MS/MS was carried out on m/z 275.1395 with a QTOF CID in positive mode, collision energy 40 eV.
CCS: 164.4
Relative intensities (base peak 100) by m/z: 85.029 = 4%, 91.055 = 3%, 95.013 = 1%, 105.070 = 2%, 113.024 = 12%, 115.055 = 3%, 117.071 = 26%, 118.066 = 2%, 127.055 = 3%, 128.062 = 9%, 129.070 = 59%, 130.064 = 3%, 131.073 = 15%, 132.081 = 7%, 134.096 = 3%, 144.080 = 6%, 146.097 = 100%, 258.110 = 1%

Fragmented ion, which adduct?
[M+H]+
Uncharged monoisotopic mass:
274.1317
Formula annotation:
C15H18N2O3
Write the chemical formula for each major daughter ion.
146.097 C10H12N+; 129.070 C10H9+; 117.071 C9H9+
Deduced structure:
O=C(C1CC1C(=O)O)N1CCc2ccccc2C1CN
What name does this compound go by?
rac-(1R,2R)-2-[1-(aminomethyl)-1,2,3,4-tetrahydroisoquinoline-2-carbonyl]cyclopropane-1-carboxylic acid
